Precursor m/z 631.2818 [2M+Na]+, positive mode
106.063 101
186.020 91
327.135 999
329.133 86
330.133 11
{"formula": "C13H24N2O4S", "smiles": "CN(C1CCCCC1)S(=O)(=O)N(CC(=O)O)CC1CC1", "instrument": "Bruker timsTOF Pro 2", "collision_energy": "20/40/60 eV combined", "ccs": "247.6"}
